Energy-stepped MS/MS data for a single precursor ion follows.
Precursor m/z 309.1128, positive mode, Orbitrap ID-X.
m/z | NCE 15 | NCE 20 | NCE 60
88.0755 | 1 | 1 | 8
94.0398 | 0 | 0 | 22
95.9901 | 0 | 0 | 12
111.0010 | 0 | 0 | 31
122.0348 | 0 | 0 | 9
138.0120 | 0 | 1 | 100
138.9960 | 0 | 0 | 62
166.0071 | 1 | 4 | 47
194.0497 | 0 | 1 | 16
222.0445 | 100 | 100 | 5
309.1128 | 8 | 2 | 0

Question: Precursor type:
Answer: [M+H]+
Question: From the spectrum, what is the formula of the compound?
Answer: C12H16N6O2S
Question: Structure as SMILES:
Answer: CCn1nnc2c(SCC(=O)N3CCOCC3)ncnc21
